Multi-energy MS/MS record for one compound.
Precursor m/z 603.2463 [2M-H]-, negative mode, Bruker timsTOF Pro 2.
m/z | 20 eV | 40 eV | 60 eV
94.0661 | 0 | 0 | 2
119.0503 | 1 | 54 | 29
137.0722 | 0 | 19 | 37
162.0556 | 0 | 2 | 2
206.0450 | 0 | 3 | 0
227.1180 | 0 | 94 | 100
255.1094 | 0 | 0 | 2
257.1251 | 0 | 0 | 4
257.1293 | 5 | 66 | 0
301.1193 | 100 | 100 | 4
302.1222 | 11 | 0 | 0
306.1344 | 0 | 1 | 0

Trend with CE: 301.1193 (C16H17N2O4-) dominant early, 227.1180 (C14H15N2O-) dominant late.
Which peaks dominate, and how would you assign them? 301.1193 C16H17N2O4-; 257.1293 C15H17N2O2-; 227.1180 C14H15N2O-; 137.0722 C7H9N2O-; 119.0503 C8H7O-
Predicted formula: C16H18N2O4
Structure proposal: COc1ccc(CNC(=O)C2(C#N)CCCC2)cc1C(=O)O
